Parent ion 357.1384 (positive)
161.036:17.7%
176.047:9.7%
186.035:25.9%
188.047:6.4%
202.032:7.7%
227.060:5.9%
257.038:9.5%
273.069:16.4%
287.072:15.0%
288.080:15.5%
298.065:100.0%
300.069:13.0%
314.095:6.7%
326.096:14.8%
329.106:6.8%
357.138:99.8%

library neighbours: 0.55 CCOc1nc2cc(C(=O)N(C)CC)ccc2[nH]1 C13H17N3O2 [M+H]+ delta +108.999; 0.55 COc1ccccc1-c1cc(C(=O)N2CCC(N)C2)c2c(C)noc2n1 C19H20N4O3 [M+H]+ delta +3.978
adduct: [M+H]+
neutral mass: 356.1307
formula: C18H20N4O2S
smiles: Cc1cc(-c2cc(C(=O)N3CCC(N)C3)c3c(C)noc3n2)c(C)s1
instrument: Bruker timsTOF Pro 2
collision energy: 20/40/60 eV combined
ccs: 187.8
